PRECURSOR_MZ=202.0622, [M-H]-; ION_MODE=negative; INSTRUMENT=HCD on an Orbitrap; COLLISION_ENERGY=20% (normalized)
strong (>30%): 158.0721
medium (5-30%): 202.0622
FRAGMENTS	158.0721 C9H8N3-
NEUTRAL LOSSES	CO2 (carbon dioxide) to 158.0721
FORMULA	C10H9N3O2
RDBE	8
SMILES	CNc1ncnc2cc(C(=O)O)ccc12
